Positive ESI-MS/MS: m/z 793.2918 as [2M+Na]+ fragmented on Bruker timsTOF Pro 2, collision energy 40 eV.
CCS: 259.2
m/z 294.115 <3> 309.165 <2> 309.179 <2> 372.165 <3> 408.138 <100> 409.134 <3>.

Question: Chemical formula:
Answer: C19H22F3NO4
